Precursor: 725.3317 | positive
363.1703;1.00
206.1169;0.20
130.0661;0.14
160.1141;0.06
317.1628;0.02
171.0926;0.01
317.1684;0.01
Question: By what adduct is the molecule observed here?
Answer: [2M+H]+
Question: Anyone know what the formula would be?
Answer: C22H22N2O3
Question: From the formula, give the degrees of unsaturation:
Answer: 13
Question: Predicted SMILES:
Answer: O=C(Cc1c[nH]c2ccccc12)N1CCC(C(=O)O)(c2ccccc2)CC1
Question: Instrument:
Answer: Bruker timsTOF Pro 2
Question: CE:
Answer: stepped 20/40/60 eV
Question: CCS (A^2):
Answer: 269.0
